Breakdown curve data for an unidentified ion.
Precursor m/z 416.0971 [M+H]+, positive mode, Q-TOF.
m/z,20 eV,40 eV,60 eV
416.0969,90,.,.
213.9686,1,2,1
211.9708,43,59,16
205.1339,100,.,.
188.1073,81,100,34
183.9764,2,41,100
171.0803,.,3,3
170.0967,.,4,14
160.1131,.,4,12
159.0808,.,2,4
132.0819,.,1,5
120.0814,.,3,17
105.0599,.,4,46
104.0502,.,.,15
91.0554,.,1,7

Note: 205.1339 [C12H17N2O+] is the top peak at low CE, replaced by 183.9764 [C7H7BrN+] once the energy is high.
{"fragments": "211.9708 C8H7BrNO+; 205.1339 C12H17N2O+; 188.1073 C12H14NO+; 183.9764 C7H7BrN+; 170.0967 C12H12N+; 160.1131 C11H14N+; 120.0814 C8H10N+; 105.0599 C7H7N+", "formula": "C20H22BrN3O2", "smiles": "Cc1ccc(Br)c(CC(=O)NC(CN2CCCC2=O)c2ccccc2)n1"}
